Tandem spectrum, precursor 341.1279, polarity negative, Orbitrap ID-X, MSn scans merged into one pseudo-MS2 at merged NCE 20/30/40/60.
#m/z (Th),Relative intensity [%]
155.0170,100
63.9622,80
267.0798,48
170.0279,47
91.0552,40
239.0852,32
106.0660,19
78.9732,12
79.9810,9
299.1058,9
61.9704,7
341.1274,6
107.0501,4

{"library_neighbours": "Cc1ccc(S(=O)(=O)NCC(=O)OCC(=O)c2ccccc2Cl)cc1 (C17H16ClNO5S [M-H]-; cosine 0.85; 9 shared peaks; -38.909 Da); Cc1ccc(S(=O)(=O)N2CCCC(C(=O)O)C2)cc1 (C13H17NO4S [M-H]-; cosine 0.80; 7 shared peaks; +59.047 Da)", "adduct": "[M-H]-", "candidate_formulas": "C13H26O8S (+1.0 ppm), C17H18F4N2O (-1.0 ppm), C14H25ClF2N2OS (+2.2 ppm), C14H22N4O4S (-2.9 ppm); 33 CHNOPSFCl formulas within 5 ppm", "formula": "C14H22N4O4S", "precursor_ion": "C14H21N4O4S-", "class": "Carboxylic acids and derivatives / Amino acids, peptides, and analogues", "smiles": "COC(=O)C(CCCN=C(N)N)NS(=O)(=O)c1ccc(C)cc1", "name": "Tame"}
